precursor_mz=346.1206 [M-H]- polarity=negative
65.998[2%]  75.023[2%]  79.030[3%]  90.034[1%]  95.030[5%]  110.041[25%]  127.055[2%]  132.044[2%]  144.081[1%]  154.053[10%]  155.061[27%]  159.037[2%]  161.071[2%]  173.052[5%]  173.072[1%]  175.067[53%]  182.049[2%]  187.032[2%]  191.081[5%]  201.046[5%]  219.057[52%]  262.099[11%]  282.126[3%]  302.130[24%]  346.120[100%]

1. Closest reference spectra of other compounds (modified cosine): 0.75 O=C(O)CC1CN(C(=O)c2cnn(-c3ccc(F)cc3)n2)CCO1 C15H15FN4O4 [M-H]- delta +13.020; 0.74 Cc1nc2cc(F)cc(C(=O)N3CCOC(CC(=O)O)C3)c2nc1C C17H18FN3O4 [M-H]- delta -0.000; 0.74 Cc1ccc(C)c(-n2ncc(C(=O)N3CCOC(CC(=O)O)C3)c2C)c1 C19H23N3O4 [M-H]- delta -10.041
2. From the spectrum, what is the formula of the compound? C17H18FN3O4
3. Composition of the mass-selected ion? C17H17FN3O4-
4. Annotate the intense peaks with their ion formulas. 302.130 C16H17FN3O2-; 175.067 C10H8FN2-; 155.061 C10H7N2-
5. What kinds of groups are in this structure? carboxylic acid, amide, benzene ring, morpholine, pyrazole, aryl fluoride
6. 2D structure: Cc1c(C(=O)N2CCOC(CC(=O)O)C2)cnn1-c1ccccc1F
7. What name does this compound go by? 2-{4-[1-(2-fluorophenyl)-5-methyl-1H-pyrazole-4-carbonyl]morpholin-2-yl}acetic acid
8. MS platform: Bruker timsTOF Pro 2
9. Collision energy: 20/40/60 eV combined
10. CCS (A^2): 187.3
